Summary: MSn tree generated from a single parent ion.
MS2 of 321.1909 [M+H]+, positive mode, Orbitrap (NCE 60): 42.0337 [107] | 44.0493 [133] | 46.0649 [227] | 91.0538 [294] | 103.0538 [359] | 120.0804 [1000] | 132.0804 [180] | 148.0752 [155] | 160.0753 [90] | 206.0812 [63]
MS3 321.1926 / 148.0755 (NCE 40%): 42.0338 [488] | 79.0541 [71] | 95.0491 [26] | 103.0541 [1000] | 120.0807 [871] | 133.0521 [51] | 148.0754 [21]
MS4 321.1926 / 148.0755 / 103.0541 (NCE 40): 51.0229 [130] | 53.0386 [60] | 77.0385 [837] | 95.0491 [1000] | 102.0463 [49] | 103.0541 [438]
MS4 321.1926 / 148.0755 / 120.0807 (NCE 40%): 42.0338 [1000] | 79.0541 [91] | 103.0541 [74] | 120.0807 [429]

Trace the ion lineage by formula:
C16H25N4O3+, minus C7H15N3O2 gives C9H10NO+, minus CH3NO gives C8H7+
C16H25N4O3+, minus C7H15N3O2 gives C9H10NO+, minus CO gives C8H10N+
FORMULA: C16H24N4O3
SMILES: CC(NC(=O)CNC(C)(C(N)=O)c1ccccc1)C(=O)N(C)C
